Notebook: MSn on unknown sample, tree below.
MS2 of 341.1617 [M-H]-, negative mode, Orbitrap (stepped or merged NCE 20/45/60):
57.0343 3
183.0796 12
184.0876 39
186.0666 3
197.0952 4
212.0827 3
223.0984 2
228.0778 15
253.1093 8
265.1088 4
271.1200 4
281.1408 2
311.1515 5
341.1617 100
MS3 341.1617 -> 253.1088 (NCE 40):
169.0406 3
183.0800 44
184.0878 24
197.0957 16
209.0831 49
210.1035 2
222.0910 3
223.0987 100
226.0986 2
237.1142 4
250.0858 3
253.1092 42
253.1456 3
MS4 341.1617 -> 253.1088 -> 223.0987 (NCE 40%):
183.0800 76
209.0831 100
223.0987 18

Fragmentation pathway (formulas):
C18H21N4O3- -(C4H8O2)-> C14H13N4O- -(CH2O)-> C13H11N4-
Neutral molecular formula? C18H22N4O3. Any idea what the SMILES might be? O=C(c1ccc(-c2n[nH]c(C3CC3)n2)cc1)N1CCOCC1CCO.
